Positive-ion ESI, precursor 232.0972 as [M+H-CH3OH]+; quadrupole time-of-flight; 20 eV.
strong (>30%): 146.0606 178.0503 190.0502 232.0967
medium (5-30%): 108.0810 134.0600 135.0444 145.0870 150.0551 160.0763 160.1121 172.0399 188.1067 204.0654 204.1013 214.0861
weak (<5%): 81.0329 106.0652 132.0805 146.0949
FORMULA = C14H17NO4
SMILES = N(C(=O)C(OC)C1CC1)c1ccc(C(=O)O)c(C)c1
